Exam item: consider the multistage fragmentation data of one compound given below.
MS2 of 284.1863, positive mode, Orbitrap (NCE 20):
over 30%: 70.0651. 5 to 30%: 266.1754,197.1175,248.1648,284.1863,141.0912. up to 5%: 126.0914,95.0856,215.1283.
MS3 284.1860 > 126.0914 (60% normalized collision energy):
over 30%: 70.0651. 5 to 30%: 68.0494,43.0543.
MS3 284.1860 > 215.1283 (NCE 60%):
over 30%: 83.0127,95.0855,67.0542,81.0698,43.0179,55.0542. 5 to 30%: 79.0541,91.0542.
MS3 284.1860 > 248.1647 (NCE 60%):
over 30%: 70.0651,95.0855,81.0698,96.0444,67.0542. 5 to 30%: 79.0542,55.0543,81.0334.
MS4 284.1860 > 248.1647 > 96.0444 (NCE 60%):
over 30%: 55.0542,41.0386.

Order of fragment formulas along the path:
C15H26NO4+ -(C8H14O3)-> C7H12NO+
C15H26NO4+ -(C4H7N)-> C11H19O4+
C15H26NO4+ -(H4O2)-> C15H22NO2+ -(C10H16O)-> C5H6NO+
Question: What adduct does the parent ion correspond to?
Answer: [M+H]+
Question: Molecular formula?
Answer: C15H25NO4
Question: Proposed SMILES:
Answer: CC(C(=O)CCCCC(O)C(C)O)C(=O)N1C=CCC1
